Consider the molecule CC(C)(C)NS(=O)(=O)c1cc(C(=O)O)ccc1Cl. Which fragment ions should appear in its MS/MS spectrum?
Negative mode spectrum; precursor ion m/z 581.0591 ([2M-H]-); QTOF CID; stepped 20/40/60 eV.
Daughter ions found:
n | MZ | RelativeIntensity | ion
--- | --- | --- | ---
1 | 91.018 | 0.02 | C6H3O-
2 | 136.043 | 0.23 | C4H10NO2S-
3 | 290.027 | 1.00 | C11H13ClNO4S-
